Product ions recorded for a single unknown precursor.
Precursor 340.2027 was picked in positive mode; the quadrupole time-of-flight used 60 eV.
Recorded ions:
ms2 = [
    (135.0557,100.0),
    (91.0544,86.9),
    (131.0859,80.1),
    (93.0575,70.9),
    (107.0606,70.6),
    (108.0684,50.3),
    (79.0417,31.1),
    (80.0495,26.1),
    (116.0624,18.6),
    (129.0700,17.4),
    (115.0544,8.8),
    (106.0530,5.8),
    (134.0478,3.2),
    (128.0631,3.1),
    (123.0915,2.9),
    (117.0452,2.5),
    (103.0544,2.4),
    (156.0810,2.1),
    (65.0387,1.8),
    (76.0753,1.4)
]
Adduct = [M+H]+
Precursor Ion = C20H26N3O2+
Diagnostic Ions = 91.0544 = benzyl/tropylium
Formula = C20H25N3O2
Rdbe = 10
Smiles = O=C(NCc1ccncc1)N(CCCO)C1CCCc2ccccc21
